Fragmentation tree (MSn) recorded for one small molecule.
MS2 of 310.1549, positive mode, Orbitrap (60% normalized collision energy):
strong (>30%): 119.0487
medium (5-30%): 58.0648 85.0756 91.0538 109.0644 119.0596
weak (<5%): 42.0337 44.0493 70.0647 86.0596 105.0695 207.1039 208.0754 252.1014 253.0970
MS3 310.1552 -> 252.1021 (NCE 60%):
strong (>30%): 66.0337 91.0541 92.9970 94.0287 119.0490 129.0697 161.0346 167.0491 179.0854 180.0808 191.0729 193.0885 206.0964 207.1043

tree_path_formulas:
C18H20N3O2+ -(C2H6N2)-> C16H14NO2+
Q: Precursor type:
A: [M+H]+
Q: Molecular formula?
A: C18H19N3O2
Q: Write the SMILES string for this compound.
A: Cc1ccc(-c2cc(N3CCN(C)CC3)c(C#N)c(=O)o2)cc1
